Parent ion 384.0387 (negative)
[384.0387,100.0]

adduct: [M+Cl]-
candidate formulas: C14H15F3NO4P (+0.6 ppm), C16H13F2N3O2S (-1.0 ppm), C12H25Cl2NO2S2 (-3.1 ppm), C13H14F3N3O3S (-4.3 ppm); 53 CHNOPSFCl formulas within 5 ppm
formula: C13H14F3N3O3S
instrument: Orbitrap ID-X
collision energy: NCE 20%
